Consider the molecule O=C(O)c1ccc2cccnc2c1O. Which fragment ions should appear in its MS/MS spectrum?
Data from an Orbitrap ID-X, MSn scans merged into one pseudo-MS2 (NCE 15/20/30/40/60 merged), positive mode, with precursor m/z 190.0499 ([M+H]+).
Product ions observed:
peak_mz <- c(172.0393, 89.0385, 134.0600, 116.0494, 63.0228, 190.0498, 144.0444)
i <- c(100, 52, 38, 32, 18, 13, 10)
annotation <- c("C10H6NO2+", NA, NA, "C8H6N+", NA, "C10H8NO3+", "C9H6NO+")
